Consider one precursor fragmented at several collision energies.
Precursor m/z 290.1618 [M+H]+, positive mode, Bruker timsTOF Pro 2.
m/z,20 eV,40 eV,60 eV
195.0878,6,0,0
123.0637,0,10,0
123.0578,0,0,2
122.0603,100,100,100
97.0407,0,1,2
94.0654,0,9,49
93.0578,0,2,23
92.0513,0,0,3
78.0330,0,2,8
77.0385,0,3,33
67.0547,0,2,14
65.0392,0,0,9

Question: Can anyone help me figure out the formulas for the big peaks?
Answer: 122.0603 C7H8NO+, 94.0654 C6H8N+, 93.0578 C6H7N+, 77.0385 C6H5+, 67.0547 C5H7+
Question: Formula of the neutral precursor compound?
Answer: C14H19N5O2
Question: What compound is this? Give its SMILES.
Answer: Cc1ccn(C)c1C(=O)N1CCC(O)(Cn2ccnn2)C1
